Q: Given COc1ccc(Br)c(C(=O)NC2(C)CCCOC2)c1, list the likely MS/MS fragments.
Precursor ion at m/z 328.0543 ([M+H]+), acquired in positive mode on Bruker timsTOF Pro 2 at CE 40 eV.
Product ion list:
mz	I(rel)
108.058	0.16
154.949	0.12
169.937	0.13
171.953	0.12
184.960	0.38
186.976	0.14
212.955	1.00
229.982	0.16
CCS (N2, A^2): 162.0
